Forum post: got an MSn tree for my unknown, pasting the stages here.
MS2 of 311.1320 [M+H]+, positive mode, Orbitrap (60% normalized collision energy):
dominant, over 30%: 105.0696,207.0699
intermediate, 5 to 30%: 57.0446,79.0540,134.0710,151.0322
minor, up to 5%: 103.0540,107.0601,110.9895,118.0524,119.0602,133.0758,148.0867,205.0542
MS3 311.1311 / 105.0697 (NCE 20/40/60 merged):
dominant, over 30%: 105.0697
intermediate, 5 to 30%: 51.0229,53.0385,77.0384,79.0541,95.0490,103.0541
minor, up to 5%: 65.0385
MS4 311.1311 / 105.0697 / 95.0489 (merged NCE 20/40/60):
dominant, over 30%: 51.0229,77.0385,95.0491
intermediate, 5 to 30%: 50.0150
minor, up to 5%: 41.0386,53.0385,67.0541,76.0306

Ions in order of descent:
C17H19N4S+, minus C9H10N4S gives C8H9+
Which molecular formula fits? C17H18N4S
Deduced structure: Cc1ccc(CSc2nnc(-c3ccc(N)cc3)n2C)cc1
Common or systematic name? 4-{4-methyl-5-[(4-methylbenzyl)sulfanyl]-4H-1,2,4-triazol-3-yl}aniline
